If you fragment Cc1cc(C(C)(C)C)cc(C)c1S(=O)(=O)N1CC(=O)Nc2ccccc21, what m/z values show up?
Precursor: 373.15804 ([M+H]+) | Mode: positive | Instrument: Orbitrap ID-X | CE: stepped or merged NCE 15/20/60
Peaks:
57.06962,0.13; 119.06002,1.00; 120.06782,0.13; 133.10107,0.05; 146.10860,0.06; 147.05496,0.89;
148.06248,0.42; 153.03646,0.08; 161.13193,0.10; 179.14281,0.18; 189.13803,0.07; 209.09914,0.34;
225.09375,0.09; 227.10980,0.12; 373.15863,0.10
